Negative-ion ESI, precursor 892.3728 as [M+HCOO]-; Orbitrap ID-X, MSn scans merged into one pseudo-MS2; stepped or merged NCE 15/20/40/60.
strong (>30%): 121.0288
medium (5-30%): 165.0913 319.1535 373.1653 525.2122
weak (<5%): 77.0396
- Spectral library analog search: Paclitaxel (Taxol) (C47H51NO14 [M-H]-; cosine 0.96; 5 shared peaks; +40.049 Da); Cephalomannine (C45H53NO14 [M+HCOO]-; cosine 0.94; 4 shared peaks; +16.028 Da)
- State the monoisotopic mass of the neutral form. 847.3779
- Neutral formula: C46H57NO14
- Write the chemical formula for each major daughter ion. 525.2122 C29H33O9-; 319.1535 C18H23O5-; 165.0913 C10H13O2-; 121.0288 C7H5O2-
- State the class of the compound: Lipids and lipid-like molecules / Prenol lipids
- Present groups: ester; amide; ketone; alcohol; benzene ring
- Give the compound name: Taxol C
- Proposed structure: CCCCCC(=O)NC(c1ccccc1)C(O)C(=O)OC1CC2(O)C(OC(=O)c3ccccc3)C3C4(OC(C)=O)COC4CC(O)C3(C)C(=O)C(OC(C)=O)C(=C1C)C2(C)C
- Most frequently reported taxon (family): Taxaceae
